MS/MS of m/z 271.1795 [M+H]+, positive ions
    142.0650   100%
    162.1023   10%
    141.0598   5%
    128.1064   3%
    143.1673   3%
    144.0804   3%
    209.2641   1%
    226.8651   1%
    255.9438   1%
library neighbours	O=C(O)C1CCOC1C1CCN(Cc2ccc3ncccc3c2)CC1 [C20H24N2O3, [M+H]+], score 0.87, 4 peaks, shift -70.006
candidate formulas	C10H19FN8 (+2.0 ppm), C7H20F2N8O (-2.2 ppm), C17H22N2O (-3.7 ppm), C9H24ClFN6 (-4.7 ppm), C9H23FN4O4 (+7.0 ppm); 8 CHNOPSFCl formulas within 10 ppm
formula	C17H22N2O
precursor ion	C17H23N2O+
groups	alcohol, tertiary amine, benzene ring, pyridine, piperidine
smiles	c1(CN2CCC(C)CC2CO)cccc2ncccc12
instrument	Bruker timsTOF Pro 2
collision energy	40 eV
